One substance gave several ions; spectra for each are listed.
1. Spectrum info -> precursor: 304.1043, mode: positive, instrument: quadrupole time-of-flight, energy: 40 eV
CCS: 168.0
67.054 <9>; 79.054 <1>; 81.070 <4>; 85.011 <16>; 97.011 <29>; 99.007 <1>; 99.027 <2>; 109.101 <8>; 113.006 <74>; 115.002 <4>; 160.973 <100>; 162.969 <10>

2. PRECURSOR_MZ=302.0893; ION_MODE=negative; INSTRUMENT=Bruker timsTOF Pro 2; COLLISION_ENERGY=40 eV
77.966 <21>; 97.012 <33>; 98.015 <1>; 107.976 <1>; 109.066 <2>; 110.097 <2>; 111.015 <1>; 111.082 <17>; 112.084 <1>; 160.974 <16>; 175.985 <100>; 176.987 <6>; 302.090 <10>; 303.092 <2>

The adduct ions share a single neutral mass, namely 303.0970 from 304.1043 as [M+H]+, 303.0966 from 302.0893 as [M-H]-.
{"formula": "C13H21NO3S2", "fragments": "from the [M-H]- precursor, 175.985 C5H6NO2S2-; 160.974 C5H5O2S2-; 111.082 C7H11O-; 97.012 C5H5S-; 77.966 NO2S-", "smiles": "s1c(C)ccc1S(=O)(=O)NCC1(CO)CCCCC1"}
